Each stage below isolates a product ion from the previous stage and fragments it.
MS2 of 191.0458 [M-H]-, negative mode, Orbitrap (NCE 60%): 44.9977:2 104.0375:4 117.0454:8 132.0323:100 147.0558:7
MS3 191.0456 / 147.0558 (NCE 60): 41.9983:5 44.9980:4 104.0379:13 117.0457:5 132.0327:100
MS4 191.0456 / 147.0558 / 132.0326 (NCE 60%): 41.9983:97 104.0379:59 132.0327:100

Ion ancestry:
C9H7N2O3-, minus CO2 gives C8H7N2O-, minus CH3 gives C7H4N2O-
1. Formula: C9H8N2O3
2. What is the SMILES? O=C(O)Cn1c(=O)[nH]c2ccccc21
